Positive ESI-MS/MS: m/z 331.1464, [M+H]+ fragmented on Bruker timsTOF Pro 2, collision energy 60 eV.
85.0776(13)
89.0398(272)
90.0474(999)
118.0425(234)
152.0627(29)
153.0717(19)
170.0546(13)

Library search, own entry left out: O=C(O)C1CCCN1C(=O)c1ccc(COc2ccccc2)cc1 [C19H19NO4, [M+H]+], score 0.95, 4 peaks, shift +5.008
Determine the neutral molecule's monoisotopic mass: 330.1380
From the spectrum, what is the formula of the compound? C18H19FN2O3
What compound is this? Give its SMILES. NC(=O)CCCNC(=O)c1cccc(COc2cccc(F)c2)c1
